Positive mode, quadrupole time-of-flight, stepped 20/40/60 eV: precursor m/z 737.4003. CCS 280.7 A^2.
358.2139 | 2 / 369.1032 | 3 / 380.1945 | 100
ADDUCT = [2M+Na]+
FORMULA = C20H27N3O3
FRAGMENTS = 380.1945 C20H27N3NaO3+
